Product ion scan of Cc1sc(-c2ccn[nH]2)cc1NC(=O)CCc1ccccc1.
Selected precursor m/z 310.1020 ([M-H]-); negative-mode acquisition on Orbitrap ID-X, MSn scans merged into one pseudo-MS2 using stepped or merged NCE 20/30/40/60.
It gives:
strong (>30%): 178.0442 [C8H8N3S-]
medium (5-30%): 98.0069 145.0646 292.0914 [C17H14N3S-] 310.1012 [C17H16N3OS-]
weak (<5%): 51.0239 56.9803 64.0192 85.0116 105.0459 111.0022 113.0178 117.0458 144.0568 151.0333 [C7H7N2S-] 201.0366 [C10H7N3S-]
